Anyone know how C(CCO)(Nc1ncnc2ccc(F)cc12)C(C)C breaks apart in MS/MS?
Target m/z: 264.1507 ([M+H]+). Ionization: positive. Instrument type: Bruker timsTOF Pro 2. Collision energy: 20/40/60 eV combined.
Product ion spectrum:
100.0188 = 0.04, 120.0251 = 0.12, 137.0518 = 0.03, 147.0362 = 0.38, 148.0344 = 0.07, 164.0627 = 1.00, 264.1513 = 0.69
